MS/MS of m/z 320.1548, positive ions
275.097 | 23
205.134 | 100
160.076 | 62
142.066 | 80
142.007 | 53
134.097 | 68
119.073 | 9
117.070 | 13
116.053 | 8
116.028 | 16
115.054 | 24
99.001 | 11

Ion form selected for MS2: [M+H]+
Formulas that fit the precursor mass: C12H22FN5O2S (-0.9 ppm), C15H21N5OS (+2.6 ppm), C12H19F2N5O3 (+6.0 ppm), C17H19F2N3O (-6.6 ppm); 31 CHNOPSFCl formulas within 10 ppm
What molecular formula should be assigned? C15H21N5OS
What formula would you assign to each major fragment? 205.134 C12H17N2O+, 160.076 C10H10NO+, 142.066 C10H8N+, 142.007 C4H4N3OS+, 134.097 C9H12N+
Molecular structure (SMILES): c1cc(C(CNC(=O)Nc2nnc(C)s2)N(C)C)ccc1C
Instrument: Bruker timsTOF Pro 2
Energy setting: 20/40/60 eV combined
Collision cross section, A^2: 178.2
